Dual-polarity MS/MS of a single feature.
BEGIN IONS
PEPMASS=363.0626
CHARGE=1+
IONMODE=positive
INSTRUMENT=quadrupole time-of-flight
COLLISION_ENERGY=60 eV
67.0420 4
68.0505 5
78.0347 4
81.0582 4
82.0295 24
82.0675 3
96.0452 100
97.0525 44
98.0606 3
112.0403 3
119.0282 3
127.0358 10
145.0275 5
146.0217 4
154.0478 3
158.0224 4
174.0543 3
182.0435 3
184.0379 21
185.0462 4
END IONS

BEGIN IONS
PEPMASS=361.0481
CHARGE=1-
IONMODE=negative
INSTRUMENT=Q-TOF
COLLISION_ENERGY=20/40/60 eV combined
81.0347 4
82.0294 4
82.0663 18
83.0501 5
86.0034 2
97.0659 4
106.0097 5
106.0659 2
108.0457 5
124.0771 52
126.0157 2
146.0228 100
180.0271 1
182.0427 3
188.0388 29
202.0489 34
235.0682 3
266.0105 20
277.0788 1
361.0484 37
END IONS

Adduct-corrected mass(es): 362.0553 from 363.0626 as [M+H]+; 362.0554 from 361.0481 as [M-H]-.
Formula: C14H13F3N2O4S
Fragments: from the [M-H]- precursor, 266.0105 C9H7F3NO3S-, 202.0489 C9H7F3NO-, 188.0388 C7H10NO3S-, 146.0228 C6H3F3N-, 106.0097 C6HFN-
Smiles: Cc1cc(CS(=O)(=O)C(C)C(=O)Nc2ccc(F)c(F)c2F)no1
